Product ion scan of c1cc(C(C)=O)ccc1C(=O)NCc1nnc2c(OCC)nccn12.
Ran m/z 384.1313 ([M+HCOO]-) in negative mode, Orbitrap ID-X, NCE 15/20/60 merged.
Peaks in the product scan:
41.9980:28
64.0060:252
90.0089:50
91.0167:106
92.0246:101
107.0116:44
134.0224:140
338.1245:999
